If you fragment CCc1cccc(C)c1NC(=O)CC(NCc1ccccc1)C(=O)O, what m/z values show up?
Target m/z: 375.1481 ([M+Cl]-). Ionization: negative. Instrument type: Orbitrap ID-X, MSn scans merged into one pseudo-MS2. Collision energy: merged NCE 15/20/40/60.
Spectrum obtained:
339.1711 [100], 232.0976 [55], 170.0968 [29], 279.1499 [28]
134.0972 [24], 188.1075 [23], 216.1027 [10], 293.1657 [7]
321.1606 [7], 204.0664 [6], 295.1812 [5], 132.0816 [4]
